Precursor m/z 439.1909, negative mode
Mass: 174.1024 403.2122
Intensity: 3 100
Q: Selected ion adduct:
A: [M+Cl]-
Q: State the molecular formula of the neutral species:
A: C24H28N4O2
Q: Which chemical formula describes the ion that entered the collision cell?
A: C24H28ClN4O2-
Q: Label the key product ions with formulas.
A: 403.2122 C24H27N4O2-
Q: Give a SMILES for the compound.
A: CC(C)CC(C(=O)NCCCc1nc2ccccc2[nH]1)N1Cc2ccccc2C1=O
Q: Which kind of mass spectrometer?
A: Orbitrap ID-X
Q: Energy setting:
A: NCE 20
